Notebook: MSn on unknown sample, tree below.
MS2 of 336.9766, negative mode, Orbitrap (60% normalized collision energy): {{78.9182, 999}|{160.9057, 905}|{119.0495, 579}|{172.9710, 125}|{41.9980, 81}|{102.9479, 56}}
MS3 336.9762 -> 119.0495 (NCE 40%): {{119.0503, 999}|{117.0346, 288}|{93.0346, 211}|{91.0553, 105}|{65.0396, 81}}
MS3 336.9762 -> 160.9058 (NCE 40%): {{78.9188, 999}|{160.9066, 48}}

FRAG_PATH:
C12H10BrN4OS- -(C8H8N4O)-> C4H2BrS-
{"adduct": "[M-H]-", "formula": "C12H11BrN4OS", "smiles": "O=C(NC1CN(c2cnccn2)C1)c1cc(Br)cs1"}
